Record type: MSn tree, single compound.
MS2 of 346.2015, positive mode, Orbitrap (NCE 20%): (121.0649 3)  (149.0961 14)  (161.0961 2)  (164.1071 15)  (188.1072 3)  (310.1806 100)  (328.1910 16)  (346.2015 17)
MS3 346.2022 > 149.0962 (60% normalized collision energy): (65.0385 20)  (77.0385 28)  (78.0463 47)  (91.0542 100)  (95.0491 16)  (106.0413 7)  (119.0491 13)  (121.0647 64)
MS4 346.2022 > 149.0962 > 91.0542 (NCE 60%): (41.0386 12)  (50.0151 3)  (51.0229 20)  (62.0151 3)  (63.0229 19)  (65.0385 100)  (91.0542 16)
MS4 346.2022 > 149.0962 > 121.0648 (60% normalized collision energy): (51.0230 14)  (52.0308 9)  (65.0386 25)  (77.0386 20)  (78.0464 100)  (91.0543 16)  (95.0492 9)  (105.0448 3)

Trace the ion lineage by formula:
C20H28NO4+ -(C10H15NO3)-> C10H13O+ -(C3H6O)-> C7H7+
C20H28NO4+ -(C10H15NO3)-> C10H13O+ -(C2H4)-> C8H9O+
ADDUCT	[M+H]+
FORMULA	C20H27NO4
SMILES	COc1ccc(C(O)C(C)NC(C)C(O)c2ccc(OC)cc2)cc1
NAME	2-{[2-hydroxy-2-(4-methoxyphenyl)-1-methylethyl]amino}-1-(4-methoxyphenyl)-1-propanol
